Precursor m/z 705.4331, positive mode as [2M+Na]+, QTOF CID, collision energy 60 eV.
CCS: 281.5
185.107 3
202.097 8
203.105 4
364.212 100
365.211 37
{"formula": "C19H27N5O", "fragments": "364.212 C19H27N5NaO+; 202.097 C11H12N3O+", "smiles": "CC(C)CCn1ccc(NC(=O)N2CCC(c3ccncc3)CC2)n1", "name": "N-[1-(3-methylbutyl)-1H-pyrazol-3-yl]-4-(pyridin-4-yl)piperidine-1-carboxamide"}
